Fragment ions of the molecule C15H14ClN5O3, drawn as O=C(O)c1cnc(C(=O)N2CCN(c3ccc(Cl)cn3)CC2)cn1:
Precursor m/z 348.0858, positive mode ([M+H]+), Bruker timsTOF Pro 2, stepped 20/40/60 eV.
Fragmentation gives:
79.030 [48] C4H3N2+
81.046 [4] C4H5N2+
106.041 [24] C5H4N3+
107.025 [18] C5H3N2O+
111.996 [18] C5H3ClN+
119.061 [6] C7H7N2+
128.027 [4]
129.022 [8] C5H6ClN2+
141.022 [4] C6H6ClN2+
150.067 [53] C7H8N3O+
153.022 [8] C7H6ClN2+
155.038 [67] C7H8ClN2+
167.038 [2] C8H8ClN2+
176.082 [5] C9H10N3O+
181.053 [3] C9H10ClN2+
196.064 [9] C9H11ClN3+
261.055 [19]
286.086 [6] C14H13ClN5+
304.097 [100] C14H15ClN5O+
348.087 [57] C15H15ClN5O3+
Collision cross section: 180.8
